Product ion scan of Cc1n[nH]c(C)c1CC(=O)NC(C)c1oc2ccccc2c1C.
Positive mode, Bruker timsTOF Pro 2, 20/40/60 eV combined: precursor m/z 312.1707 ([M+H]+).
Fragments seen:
strong (>30%): 109.0770 159.0815 312.1717
medium (5-30%): 91.0553 154.0984
weak (<5%): 115.0552 131.0502 131.0865 137.0719 144.0581
CCS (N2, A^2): 173.9
